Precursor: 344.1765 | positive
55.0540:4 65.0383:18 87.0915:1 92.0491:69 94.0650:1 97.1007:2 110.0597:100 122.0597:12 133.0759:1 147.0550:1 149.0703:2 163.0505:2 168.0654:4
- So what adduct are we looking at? [M+H]+
- Exact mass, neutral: 343.1696
- Which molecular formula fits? C19H22FN3O2
- Annotated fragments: 122.0597 C7H8NO+; 110.0597 C6H8NO+; 92.0491 C6H6N+; 65.0383 C5H5+; 55.0540 C4H7+
- Predicted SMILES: COc1cc(C)cnc1C(=O)N1CCN(c2cccc(F)c2)CC1C
- Instrument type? Orbitrap ID-X
- CE: 60% (normalized)
